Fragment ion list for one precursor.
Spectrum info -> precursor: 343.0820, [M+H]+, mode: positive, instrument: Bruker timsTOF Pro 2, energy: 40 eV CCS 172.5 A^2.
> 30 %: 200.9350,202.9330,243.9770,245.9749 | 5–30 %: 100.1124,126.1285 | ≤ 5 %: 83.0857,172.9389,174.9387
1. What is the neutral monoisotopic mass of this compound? 342.0743
2. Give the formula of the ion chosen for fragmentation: C15H21BrFN2O+
3. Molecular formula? C15H20BrFN2O
4. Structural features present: amide, tertiary amine, benzene ring, piperidine, aryl fluoride, aryl bromide
5. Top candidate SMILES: C1CC(C)CN(CCNC(=O)c2cc(Br)ccc2F)C1
6. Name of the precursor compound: 5-bromo-2-fluoro-N-[2-(3-methylpiperidin-1-yl)ethyl]benzamide
